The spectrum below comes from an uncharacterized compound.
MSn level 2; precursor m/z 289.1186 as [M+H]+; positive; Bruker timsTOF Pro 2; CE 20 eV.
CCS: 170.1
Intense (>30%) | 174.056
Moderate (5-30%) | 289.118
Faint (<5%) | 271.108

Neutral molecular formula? C15H16N2O4
Output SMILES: O=C1CCc2cc(C(=O)N3CCC(C(=O)O)C3)ccc2N1
What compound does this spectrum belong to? 1-(2-oxo-1,2,3,4-tetrahydroquinoline-6-carbonyl)pyrrolidine-3-carboxylic acid
